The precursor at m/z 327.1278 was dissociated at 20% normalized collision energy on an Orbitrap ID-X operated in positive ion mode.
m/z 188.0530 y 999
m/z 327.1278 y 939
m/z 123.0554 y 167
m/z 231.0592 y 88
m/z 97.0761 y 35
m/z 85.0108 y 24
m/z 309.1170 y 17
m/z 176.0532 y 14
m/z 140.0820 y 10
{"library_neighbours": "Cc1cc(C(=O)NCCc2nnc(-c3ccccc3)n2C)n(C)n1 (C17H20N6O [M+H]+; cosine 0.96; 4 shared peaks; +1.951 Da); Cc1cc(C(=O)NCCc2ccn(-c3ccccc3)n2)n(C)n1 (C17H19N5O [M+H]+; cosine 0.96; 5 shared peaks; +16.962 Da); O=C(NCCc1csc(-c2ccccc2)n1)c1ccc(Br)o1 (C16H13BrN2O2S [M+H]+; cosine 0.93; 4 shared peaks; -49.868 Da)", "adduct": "[M+H]+", "formula": "C17H18N4OS", "fragments": "231.0592 C12H11N2OS+; 188.0530 C11H10NS+; 123.0554 C6H7N2O+", "rdbe": "11", "smiles": "Cc1cc(C(=O)NCCc2csc(-c3ccccc3)n2)n(C)n1"}
